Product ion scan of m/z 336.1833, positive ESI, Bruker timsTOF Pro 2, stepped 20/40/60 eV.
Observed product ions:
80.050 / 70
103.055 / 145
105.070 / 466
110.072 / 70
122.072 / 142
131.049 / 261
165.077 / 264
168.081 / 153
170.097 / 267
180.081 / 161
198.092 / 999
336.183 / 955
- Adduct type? [M+H]+
- Identify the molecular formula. C19H21N5O
- Candidate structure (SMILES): O=C(NCc1nnc2n1CCC2)c1cccn1CCc1ccccc1
